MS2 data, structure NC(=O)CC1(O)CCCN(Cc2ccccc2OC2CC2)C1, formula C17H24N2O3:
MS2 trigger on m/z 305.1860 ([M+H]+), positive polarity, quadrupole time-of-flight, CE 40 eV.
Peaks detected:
BIG PEAKS (over 30%) at m/z 91.054; 107.050; 147.081.
MID-SIZE PEAKS (5 to 30%) at m/z 117.071; 119.086; 129.070; 132.057.
SMALL PEAKS (up to 5%) at m/z 77.039; 79.054; 119.049; 127.055; 128.063; 131.050; 145.066.
